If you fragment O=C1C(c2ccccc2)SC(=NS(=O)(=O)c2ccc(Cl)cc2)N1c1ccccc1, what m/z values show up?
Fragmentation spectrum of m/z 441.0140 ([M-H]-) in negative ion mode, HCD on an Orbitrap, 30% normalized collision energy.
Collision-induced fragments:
> 30 %: [224.0720 149.0066]
5–30 %: [189.9735 174.9627]
≤ 5 %: [196.0770 117.0460]
